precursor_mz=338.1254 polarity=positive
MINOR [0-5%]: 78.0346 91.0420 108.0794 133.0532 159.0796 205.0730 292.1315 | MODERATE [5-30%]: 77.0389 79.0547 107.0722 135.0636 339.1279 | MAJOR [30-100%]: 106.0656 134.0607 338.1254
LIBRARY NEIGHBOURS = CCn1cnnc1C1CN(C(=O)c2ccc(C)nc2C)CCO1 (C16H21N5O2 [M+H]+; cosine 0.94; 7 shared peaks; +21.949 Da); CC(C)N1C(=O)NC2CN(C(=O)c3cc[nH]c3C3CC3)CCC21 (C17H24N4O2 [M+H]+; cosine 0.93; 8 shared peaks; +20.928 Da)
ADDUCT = [M+H]+
NEUTRAL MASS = 337.1175
FORMULA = C17H15N5O3
PRECURSOR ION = C17H16N5O3+
FRAGMENTS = 205.0730 C9H9N4O2+; 134.0607 C8H8NO+; 106.0656 C7H8N+; 79.0547 C6H7+; 77.0389 C6H5+
DIAGNOSTIC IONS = 77.0389 = phenyl
SMILES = Cc1ccc(C(=O)Nc2ccnn2-c2ccc([N+](=O)[O-])cc2)c(C)n1
INSTRUMENT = Bruker timsTOF Pro 2
COLLISION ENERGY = stepped 20/40/60 eV
CCS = 174.6
